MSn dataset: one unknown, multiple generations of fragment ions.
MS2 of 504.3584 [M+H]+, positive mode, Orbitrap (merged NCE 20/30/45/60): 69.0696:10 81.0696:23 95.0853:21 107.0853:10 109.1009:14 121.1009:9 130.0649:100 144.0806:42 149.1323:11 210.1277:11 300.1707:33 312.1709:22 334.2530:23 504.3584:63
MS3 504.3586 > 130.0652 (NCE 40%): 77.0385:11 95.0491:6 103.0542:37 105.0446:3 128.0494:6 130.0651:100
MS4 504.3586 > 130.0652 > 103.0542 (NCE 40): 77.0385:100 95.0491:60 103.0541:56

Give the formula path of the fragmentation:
C32H46N3O2+ -(C23H38N2O2)-> C9H8N+ -(CHN)-> C8H7+
Q: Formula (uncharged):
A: C32H45N3O2
Q: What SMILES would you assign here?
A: CC(C)CC1NC(=O)C2CC34CC5C6(C)CCCC(C)(C)C6CCC5(C)N(c5ccccc53)C4N2C1=O
